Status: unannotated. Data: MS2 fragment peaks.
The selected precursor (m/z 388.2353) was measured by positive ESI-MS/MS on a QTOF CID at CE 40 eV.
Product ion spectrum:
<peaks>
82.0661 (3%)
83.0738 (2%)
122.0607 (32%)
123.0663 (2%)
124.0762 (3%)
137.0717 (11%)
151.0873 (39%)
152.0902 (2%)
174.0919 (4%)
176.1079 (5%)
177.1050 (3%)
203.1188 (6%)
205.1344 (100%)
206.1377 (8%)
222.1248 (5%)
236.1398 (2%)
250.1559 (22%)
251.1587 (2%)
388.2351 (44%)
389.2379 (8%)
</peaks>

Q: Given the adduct [M+H]+, what is the neutral mass? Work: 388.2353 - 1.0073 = 387.2280 Da.
Mass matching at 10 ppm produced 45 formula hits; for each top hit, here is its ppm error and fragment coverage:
C20H29N5O3 +2.5 ppm, 95%
C18H31F2N5S +3.1 ppm, 97%
C14H30N9O2P +5.2 ppm, 97%
Fragment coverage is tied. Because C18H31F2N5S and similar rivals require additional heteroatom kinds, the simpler C20H29N5O3 is chosen (+2.5 ppm; RDBE 9).
Explaining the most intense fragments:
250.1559 C13H20N3O2+, loss of C7H10N2O
205.1344 C12H17N2O+, loss of C8H13N3O2
151.0873 C8H11N2O+, loss of C12H19N3O2
137.0717 C7H9N2O+, loss of C13H21N3O2
122.0607 C7H8NO+, loss of C13H22N4O2
Confirmed: N1C(=O)N(C2CCN(Cc3cccc(OC)n3)CC2)C2CCN(C(C)=O)CC12 (C20H29N5O3).
Closely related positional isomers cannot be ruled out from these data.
